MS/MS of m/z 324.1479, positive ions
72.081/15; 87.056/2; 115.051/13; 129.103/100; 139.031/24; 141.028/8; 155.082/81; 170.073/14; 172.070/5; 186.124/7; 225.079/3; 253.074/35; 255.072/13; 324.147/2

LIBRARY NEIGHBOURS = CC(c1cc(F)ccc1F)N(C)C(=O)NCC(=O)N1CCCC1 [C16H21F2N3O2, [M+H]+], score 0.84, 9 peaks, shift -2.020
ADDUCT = [M+H]+
FORMULA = C16H22ClN3O2
NEUTRAL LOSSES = C4H9N (pyrrolidine) to 253.074
GROUPS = amide; urea; benzene ring; pyrrolidine; aryl chloride
NAME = 1-[1-(3-chlorophenyl)ethyl]-1-methyl-3-[2-oxo-2-(pyrrolidin-1-yl)ethyl]urea
SMILES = c1(C(C)N(C)C(=O)NCC(=O)N2CCCC2)cccc(Cl)c1
INSTRUMENT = Bruker timsTOF Pro 2
COLLISION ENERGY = 20 eV
CCS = 178.5
